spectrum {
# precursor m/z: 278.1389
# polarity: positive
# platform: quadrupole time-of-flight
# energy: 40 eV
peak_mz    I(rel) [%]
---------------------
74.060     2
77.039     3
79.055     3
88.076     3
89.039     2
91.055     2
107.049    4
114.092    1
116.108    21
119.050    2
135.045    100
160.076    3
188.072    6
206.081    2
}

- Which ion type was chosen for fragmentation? [M+H]+
- So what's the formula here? C15H19NO4
- Peak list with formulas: 188.072 C11H10NO2+; 160.076 C10H10NO+; 135.045 C8H7O2+; 116.108 C6H14NO+; 107.049 C7H7O+
- Output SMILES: CC1CCOCCN1C(=O)Cc1cccc(C(=O)O)c1
